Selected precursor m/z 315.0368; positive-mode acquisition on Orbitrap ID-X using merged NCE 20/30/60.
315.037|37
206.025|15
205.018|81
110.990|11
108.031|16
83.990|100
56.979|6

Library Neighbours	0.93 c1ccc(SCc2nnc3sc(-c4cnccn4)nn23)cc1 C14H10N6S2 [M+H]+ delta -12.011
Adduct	[M+H]+
Neutral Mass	314.0296
Candidate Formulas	C14H10N4OS2 (-0.3 ppm), C12H14Cl2F2O3 (+2.3 ppm), C8H13Cl2FN6S (+3.7 ppm); 47 CHNOPSFCl formulas within 5 ppm
Formula	C14H10N4OS2
Fragments	206.025 C8H6N4OS+, 205.018 C8H5N4OS+
Smiles	n12nc(-c3ccco3)sc1nnc2CSc1ccccc1
